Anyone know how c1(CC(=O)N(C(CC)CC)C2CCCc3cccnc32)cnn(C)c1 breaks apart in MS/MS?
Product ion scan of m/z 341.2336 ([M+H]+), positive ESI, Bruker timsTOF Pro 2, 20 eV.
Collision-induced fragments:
132.081|999; 140.082|39; 149.108|25; 210.160|342; 219.186|254; 271.156|237; 341.234|367
CCS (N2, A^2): 177.6
